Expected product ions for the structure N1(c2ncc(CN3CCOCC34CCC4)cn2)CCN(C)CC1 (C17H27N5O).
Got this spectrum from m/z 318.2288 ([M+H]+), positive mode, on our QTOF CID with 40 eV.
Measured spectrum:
{72.0435;4.3 84.0795;5.4 94.0679;4.1 98.0851;9.8 108.0670;4.1 122.0696;4.3 132.0676;5.7 136.0877;100.0 138.1009;9.0 148.0877;4.6 150.1014;4.4 162.1005;5.2 191.1288;9.2 193.1464;14.1}
CCS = 212.0
